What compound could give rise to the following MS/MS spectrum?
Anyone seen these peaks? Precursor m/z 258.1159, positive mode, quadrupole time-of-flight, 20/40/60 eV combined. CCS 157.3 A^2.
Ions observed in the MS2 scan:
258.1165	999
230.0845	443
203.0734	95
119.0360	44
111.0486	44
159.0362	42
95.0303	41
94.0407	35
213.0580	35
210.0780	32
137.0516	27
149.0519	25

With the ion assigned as [M+H]+, the free molecule has mass 258.1159 - 1.0073 = 257.1086.
Neutral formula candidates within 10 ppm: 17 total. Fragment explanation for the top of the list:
C13H12FN5 +3.7 ppm, 95%
C6H20N5O2PS +4.2 ppm, 82%
C9H17F2NO5 +4.5 ppm, 75%
C12H16FNO4 +8.9 ppm, 71%
In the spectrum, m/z 210.0780 is attributed to C11H8N5+ from C13H12FN5, which C6H20N5O2PS cannot reproduce.
C13H12FN5 was retained as the molecular formula: +3.7 ppm, RDBE 10, best fragment agreement.
Sub-formulas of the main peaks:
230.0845 C11H9FN5+, loss of ethylene (C2H4)
213.0580 C11H6FN4+, loss of C2H7N
210.0780 C11H8N5+, loss of C2H5F
119.0360 C5H3N4+, loss of C8H10FN
111.0486 C6H6FN+, loss of C7H7N4
95.0303 C6H4F+, loss of C7H9N5
Fragment-to-structure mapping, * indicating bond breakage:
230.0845 *n1cnc2c(Nc3ccc(F)cc3)ncnc21
210.0780 *c1ccc(Nc2ncnc3c2ncn3*)cc1
119.0360 *c1ncnc2c1ncn2*
111.0486 *Nc1ccc(F)cc1
Everything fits 9-ethyl-N-(4-fluorophenyl)-9H-purin-6-amine, C13H12FN5, SMILES CCn1cnc2c(Nc3ccc(F)cc3)ncnc21.
